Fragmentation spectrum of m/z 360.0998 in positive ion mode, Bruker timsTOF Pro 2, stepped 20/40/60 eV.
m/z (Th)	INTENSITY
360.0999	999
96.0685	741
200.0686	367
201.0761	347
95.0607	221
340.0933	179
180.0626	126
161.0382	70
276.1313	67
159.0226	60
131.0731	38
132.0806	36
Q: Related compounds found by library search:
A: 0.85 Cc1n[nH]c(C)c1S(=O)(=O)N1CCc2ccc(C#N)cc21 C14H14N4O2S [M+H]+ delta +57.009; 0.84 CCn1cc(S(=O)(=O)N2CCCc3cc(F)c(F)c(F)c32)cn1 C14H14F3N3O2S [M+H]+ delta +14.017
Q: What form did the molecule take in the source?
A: [M+H]+
Q: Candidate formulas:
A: C15H16F3N3O2S (+2.8 ppm), C16H17F3NO3P (+7.5 ppm), C15H22ClN3OS2 (+9.0 ppm); 108 CHNOPSFCl formulas within 10 ppm
Q: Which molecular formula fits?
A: C15H16F3N3O2S
Q: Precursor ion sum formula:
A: C15H17F3N3O2S+
Q: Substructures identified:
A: aniline nitrogen; sulfonamide; benzene ring; pyrazole; trifluoromethyl
Q: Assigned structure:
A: Cc1c(S(=O)(=O)N2CCCc3c2cccc3C(F)(F)F)cnn1C
Q: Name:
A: 1-[(1,5-dimethyl-1H-pyrazol-4-yl)sulfonyl]-5-(trifluoromethyl)-1,2,3,4-tetrahydroquinoline
